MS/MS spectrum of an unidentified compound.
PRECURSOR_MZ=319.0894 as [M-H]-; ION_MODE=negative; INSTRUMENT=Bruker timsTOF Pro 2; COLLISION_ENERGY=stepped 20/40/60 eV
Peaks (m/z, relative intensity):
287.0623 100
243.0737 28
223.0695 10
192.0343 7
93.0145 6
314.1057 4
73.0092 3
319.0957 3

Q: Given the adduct [M-H]-, what is the neutral mass? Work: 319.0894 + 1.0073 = 320.0967 Da.
formula_candidates=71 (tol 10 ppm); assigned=C16H14F2N2O3; error=-1.8 ppm; rdbe=10
Subformula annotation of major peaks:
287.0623 C15H9F2N2O2-, loss of methanol (CH4O)
243.0737 C14H9F2N2-, loss of C2H4O3
93.0145 C6H2F-, loss of C10H11FN2O3
Rough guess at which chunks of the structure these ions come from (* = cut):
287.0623 *C(=O)C(NC(=O)c1ccc(C)nc1)c1cc(F)ccc1F
Confirmed: COC(=O)C(NC(=O)c1ccc(C)nc1)c1cc(F)ccc1F (C16H14F2N2O3).
